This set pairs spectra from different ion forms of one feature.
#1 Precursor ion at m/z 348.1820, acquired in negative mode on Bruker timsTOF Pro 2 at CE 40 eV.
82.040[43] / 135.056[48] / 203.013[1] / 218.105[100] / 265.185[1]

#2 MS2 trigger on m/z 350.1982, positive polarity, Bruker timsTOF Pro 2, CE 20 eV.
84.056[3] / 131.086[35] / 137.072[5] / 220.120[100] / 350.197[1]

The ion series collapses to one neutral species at 349.1893 from 348.1820 as [M-H]-, 349.1909 from 350.1982 as [M+H]+.
- Molecular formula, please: C20H23N5O
- Peak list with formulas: from the [M+H]+ precursor, 220.120 C10H14N5O+, 137.072 C7H9N2O+, 131.086 C10H11+, 84.056 C3H6N3+
- Suggested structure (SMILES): Cn1nccc1CCC(=O)Nc1ccnn1C1CCCc2ccccc21
